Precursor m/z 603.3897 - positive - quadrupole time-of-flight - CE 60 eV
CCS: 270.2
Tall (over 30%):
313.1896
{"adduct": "[2M+Na]+", "formula": "C17H26N2O2", "fragments": "313.1896 C17H26N2NaO2+"}
